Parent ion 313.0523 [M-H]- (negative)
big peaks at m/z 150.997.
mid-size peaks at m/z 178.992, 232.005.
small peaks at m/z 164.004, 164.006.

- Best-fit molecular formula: C13H10N6O2S
- Assign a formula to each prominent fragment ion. 232.005 C9H4N4O2S-; 150.997 C6H3N2OS-
- Structure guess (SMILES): O=c1c2ccsc2ncn1Cc1nc(Cn2cccn2)no1
- MS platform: Bruker timsTOF Pro 2
- CE: 20 eV
- Collision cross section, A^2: 171.4
